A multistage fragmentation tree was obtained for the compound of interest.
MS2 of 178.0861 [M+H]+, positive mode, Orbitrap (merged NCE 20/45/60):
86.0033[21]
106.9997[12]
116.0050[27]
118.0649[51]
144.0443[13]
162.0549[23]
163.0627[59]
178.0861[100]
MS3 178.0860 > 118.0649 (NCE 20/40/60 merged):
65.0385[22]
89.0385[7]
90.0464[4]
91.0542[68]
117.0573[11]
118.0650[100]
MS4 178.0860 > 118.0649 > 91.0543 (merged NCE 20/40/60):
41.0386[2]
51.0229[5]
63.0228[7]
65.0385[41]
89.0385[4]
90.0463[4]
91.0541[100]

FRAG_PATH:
C10H12NO2+ -(C2H4O2)-> C8H8N+ -(CHN)-> C7H7+
Formula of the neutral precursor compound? C10H11NO2
2D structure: CN1CCc2cc(C(=O)O)ccc21
